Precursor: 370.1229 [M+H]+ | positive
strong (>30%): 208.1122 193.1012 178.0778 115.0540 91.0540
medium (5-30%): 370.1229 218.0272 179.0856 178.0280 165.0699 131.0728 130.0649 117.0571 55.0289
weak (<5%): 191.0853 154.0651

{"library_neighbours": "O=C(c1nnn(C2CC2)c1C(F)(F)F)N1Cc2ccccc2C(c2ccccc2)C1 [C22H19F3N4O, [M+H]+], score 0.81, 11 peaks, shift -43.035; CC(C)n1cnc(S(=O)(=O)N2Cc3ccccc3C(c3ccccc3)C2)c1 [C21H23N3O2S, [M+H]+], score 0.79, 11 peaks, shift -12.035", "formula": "C19H19N3O3S", "precursor_ion": "C19H20N3O3S+", "fragments": "208.1122 C15H14N+; 193.1012 C15H13+; 179.0856 C14H11+; 178.0778 C14H10+; 117.0571 C8H7N+; 115.0540 C9H7+; 91.0540 C7H7+; 55.0289 C2H3N2+", "groups": "sulfonamide; benzene ring", "smiles": "Cc1onc(N)c1S(=O)(=O)N1Cc2ccccc2C(c2ccccc2)C1", "instrument": "Orbitrap ID-X", "collision_energy": "merged NCE 20/30/60"}
